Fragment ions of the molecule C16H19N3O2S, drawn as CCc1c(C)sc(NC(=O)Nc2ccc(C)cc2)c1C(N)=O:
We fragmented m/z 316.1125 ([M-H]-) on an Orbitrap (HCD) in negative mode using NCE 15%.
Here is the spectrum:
Small: 316.1122 [C16H18N3O2S-]
Medium: 140.0534 [C7H10NS-]	149.0714 [C8H9N2O-]
Large: 183.0591 [C8H11N2OS-]
